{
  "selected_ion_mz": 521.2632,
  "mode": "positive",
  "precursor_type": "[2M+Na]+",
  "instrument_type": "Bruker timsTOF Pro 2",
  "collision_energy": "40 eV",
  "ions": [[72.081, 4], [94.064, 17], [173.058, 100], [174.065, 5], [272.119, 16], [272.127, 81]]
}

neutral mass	249.1365
formula	C14H19NO3
fragments	94.064 C4H9NNa+, 72.081 C4H10N+
smiles	CCc1ccc(C(=O)N(C)C(CC)C(=O)O)cc1
